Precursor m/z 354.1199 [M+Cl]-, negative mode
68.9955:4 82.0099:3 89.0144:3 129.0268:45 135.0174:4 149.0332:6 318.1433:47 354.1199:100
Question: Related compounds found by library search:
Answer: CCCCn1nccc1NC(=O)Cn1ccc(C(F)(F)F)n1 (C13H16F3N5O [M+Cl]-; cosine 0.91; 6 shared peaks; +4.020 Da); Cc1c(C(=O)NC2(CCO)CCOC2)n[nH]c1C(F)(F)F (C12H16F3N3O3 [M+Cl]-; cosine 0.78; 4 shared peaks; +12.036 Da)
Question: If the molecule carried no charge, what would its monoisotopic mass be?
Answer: 319.1508
Question: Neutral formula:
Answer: C14H20F3N3O2
Question: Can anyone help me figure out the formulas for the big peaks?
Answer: 318.1433 C14H19F3N3O2-; 149.0332 C5H4F3N2-; 135.0174 C4H2F3N2-; 129.0268 C5H3F2N2-; 68.9955 CF3-
Question: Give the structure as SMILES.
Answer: CC1(C)CC(NC(=O)Cn2ccc(C(F)(F)F)n2)C(C)(C)O1
Question: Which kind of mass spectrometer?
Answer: Orbitrap ID-X, MSn scans merged into one pseudo-MS2
Question: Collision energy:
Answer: merged NCE 15/20/40/60
